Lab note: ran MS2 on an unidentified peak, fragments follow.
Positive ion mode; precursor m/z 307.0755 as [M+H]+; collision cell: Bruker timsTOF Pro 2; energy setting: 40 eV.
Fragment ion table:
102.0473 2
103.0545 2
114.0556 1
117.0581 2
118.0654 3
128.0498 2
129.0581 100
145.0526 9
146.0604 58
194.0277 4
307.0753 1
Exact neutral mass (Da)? 306.0674
What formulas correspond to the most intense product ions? 194.0277 C9H8NO2S+; 129.0581 C9H7N+
Which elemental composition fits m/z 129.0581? C9H7N+
Going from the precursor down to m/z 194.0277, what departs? C5H7NO2
Neutral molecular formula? C14H14N2O4S
Anyone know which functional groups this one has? carboxylic acid; sulfonamide; benzene ring; pyridine; pyrrolidine
Please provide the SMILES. O=C(O)C1CCN(S(=O)(=O)c2cccc3cnccc23)C1
Name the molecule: 1-(isoquinoline-5-sulfonyl)pyrrolidine-3-carboxylic acid
